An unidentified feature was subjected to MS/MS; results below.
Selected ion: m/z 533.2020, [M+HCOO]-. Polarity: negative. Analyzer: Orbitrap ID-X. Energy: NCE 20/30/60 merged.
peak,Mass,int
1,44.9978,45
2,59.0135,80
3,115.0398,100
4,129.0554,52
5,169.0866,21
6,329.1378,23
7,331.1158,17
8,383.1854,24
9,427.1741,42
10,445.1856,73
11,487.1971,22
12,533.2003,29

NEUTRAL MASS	488.2046
PRECURSOR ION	C27H33O11-
FRAGMENTS	445.1856 C24H29O8-, 427.1741 C24H27O7-, 383.1854 C23H27O5-, 329.1378 C19H21O5-, 129.0554 C6H9O3-, 115.0398 C5H7O3-, 59.0135 C2H3O2-, 44.9978 CHO2-
DIAGNOSTIC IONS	59.0135 = acetate or sugar cross-ring ion
FORMULA	C26H32O9
RDBE	11
CLASS	Lipids and lipid-like molecules > Prenol lipids > Triterpenoids
NP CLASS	Terpenoids / Triterpenoids / Limonoids
GROUPS	lactone; ketone; alcohol; furan; epoxide
SMILES	C1(O)CC2(C)C(c3ccoc3)OC(=O)C3OC32C2(C)C(=O)CC3C(C)(C)OC(=O)CC(O)C3(C)C12
REPORTED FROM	Clausena excavata
